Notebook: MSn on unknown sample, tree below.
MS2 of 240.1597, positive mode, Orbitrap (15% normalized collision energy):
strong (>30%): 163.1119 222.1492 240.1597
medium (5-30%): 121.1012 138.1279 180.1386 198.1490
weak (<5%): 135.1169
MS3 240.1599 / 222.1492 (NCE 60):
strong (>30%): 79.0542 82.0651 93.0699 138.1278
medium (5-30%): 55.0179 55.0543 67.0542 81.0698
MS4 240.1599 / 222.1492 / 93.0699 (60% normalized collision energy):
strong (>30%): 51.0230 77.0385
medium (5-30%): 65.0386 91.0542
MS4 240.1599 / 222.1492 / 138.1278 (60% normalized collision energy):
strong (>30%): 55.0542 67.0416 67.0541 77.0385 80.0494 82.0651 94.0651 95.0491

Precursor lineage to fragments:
C13H22NO3+, minus H2O gives C13H20NO2+, minus C6H11NO2 gives C7H9+
C13H22NO3+, minus H2O gives C13H20NO2+, minus C4H4O2 gives C9H16N+
Adduct	[M+H]+
Formula	C13H21NO3
Name	(5E,7E)-3-acetamidoundeca-5,7-dienoic acid
Smiles	CCCC=CC=CCC(CC(=O)O)NC(C)=O
